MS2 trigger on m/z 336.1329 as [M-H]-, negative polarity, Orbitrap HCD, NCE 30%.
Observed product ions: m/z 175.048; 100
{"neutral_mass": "337.1402", "formula": "C17H18F3N3O", "smiles": "Cc1ccccc1C(=O)NCCn1nc(C(F)(F)F)cc1C1CC1"}
